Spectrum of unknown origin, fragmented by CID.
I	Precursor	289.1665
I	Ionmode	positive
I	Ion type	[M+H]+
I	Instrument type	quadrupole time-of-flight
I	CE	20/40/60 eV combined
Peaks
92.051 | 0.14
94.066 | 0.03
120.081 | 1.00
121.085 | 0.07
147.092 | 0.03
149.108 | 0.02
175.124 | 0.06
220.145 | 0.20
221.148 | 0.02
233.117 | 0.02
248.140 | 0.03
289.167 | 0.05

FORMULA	C15H20N4O2
SMILES	C1C(OCc2nc(C)no2)CN1C(C)c1cc(C)ccn1
